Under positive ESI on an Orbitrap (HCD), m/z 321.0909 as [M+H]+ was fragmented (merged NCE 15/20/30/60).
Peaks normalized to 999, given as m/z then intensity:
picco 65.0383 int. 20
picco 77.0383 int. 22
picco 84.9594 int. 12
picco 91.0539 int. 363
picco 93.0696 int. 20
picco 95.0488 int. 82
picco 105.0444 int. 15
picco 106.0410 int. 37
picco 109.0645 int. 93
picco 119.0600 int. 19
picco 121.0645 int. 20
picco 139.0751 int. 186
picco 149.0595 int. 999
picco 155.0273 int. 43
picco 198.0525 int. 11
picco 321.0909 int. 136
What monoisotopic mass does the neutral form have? 320.0831
Fragment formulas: 149.0595 C9H9O2+, 109.0645 C7H9O+, 91.0539 C7H7+
Any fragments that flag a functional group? 77.0383 = phenyl
Neutral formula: C15H16N2O4S
What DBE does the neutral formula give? 9
What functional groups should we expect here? carboxylic acid; amide; methoxy; benzene ring; thiazole
Which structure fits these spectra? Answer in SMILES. COc1cc(C(=O)NCc2nc(C)c(C(=O)O)s2)ccc1C
